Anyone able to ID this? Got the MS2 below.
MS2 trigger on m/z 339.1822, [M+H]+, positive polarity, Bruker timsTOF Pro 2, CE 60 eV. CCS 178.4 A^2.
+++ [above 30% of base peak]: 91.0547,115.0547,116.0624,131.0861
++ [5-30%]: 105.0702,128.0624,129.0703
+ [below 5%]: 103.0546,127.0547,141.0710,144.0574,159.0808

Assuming [M+H]+, what neutral mass results? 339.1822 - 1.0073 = 338.1749 Da.
Formula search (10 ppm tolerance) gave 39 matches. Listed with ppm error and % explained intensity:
C16H23FN4O3 -1.5 ppm, 100%
C19H22N4O2 +1.9 ppm, 100%
C17H27N2O3P -3.0 ppm, 100%
C12H19FN10O +6.5 ppm, 100%
Rather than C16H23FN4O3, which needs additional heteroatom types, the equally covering C19H22N4O2 is selected (+1.9 ppm, RDBE 11).
Interpreting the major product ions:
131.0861 C10H11+, loss of C9H12N4O2
129.0703 C10H9+, loss of C9H14N4O2
128.0624 C10H8+, loss of C9H15N4O2
127.0547 C10H7+, loss of C9H16N4O2
116.0624 C9H8+, loss of C10H15N4O2
115.0547 C9H7+, loss of C10H16N4O2
105.0702 C8H9+, loss of C11H14N4O2
103.0546 C8H7+, loss of C11H16N4O2
91.0547 C7H7+, loss of C12H16N4O2; benzyl/tropylium
Matched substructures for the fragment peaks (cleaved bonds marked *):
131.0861 *c1cc(C)ccc1C1CC1
129.0703 *c1cc(C)ccc1C1CC1
116.0624 *c1ccc(C2CC2)c(*)c1
115.0547 *c1ccc(C2CC2)c(*)c1
Record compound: 2-amino-6-[1-(2-cyclopropyl-5-methylbenzoyl)pyrrolidin-3-yl]pyrimidin-4-ol [C19H22N4O2] Cc1ccc(C2CC2)c(C(=O)N2CCC(c3cc(O)nc(N)n3)C2)c1
